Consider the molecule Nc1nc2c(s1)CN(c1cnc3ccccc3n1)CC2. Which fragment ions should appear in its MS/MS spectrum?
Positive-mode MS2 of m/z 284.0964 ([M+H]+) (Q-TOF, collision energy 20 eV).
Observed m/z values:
(127.033,94) [C5H7N2S+], (129.047,2) [C5H9N2S+], (139.032,14) [C6H7N2S+], (146.072,3) [C8H8N3+], (158.072,100) [C9H8N3+], (284.097,88) [C14H14N5S+]
CCS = 169.9
